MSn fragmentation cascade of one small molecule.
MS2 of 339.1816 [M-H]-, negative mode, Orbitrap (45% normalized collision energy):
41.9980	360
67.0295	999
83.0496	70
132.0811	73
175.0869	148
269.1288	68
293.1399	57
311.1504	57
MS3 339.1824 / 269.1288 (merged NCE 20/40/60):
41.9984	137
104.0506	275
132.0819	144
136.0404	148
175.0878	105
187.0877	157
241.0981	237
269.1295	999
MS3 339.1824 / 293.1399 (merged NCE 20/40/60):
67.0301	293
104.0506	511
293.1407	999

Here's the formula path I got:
C19H23N4O2-, minus C2H6O gives C17H17N4O-
1. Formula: C19H24N4O2
2. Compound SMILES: O=C(NC1CC(Cn2cccn2)CC1O)c1ccc(C2CCC2)nc1
